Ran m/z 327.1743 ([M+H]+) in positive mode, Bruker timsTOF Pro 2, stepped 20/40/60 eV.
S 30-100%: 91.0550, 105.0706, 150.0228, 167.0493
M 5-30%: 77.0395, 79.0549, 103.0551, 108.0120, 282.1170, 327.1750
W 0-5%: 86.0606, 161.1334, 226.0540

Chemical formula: C16H26N2O3S
Output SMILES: CN(C)S(=O)(=O)CC(=O)NC(Cc1ccccc1)C(C)(C)C
